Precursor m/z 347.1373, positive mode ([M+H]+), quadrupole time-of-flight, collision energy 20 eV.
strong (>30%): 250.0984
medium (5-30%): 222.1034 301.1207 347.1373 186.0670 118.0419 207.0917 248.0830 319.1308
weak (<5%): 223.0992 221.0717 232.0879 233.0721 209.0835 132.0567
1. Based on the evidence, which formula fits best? C17H14N8O
2. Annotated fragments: 186.0670 C10H8N3O+
3. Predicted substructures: amide; benzene ring
4. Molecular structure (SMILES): O=C(Nc1cccc(-n2cnnn2)c1)c1ccc(Cn2cncn2)cc1
5. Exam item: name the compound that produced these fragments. N-[3-(1H-1,2,3,4-tetrazol-1-yl)phenyl]-4-[(1H-1,2,4-triazol-1-yl)methyl]benzamide
